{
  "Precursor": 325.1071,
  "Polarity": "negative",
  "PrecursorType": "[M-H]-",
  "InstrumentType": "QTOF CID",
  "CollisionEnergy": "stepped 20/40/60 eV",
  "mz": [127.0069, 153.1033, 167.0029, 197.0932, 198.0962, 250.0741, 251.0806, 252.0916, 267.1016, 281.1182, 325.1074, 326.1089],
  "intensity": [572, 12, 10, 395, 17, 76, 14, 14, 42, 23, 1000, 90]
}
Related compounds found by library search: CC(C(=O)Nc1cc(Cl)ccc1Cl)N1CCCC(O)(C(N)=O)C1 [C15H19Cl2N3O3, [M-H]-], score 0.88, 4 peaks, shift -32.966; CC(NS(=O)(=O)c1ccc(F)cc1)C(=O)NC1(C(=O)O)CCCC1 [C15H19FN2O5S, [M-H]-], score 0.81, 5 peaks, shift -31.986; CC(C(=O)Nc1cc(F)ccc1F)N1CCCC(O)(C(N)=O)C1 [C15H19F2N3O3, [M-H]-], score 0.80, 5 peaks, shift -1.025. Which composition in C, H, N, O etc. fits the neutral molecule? C14H19ClN4O3. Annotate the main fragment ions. 250.0741 C12H13ClN3O-, 197.0932 C9H13N2O3-, 127.0069 C5H4ClN2-. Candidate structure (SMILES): CC1(NCC(=O)O)CCN(CC(=O)Nc2ccc(Cl)cn2)C1.
